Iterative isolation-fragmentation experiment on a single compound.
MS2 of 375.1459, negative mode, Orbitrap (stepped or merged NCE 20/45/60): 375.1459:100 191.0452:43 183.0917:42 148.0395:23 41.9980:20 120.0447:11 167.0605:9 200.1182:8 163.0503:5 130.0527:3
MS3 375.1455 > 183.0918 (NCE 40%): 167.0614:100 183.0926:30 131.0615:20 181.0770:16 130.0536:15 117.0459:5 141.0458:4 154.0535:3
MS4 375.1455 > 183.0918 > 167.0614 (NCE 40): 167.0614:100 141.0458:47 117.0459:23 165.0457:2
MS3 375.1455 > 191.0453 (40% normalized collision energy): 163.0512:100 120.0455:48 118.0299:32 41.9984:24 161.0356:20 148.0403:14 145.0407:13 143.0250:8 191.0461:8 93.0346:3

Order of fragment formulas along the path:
C21H19N4O3- -(C9H8N2O3)-> C12H11N2- -(CH4)-> C11H7N2-
C21H19N4O3- -(C12H12N2)-> C9H7N2O3-
{"adduct": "[M-H]-", "formula": "C21H20N4O3", "smiles": "O=C1COc2ccc(C(=O)N3CCCCC3c3nc4ccccc4[nH]3)cc2N1"}
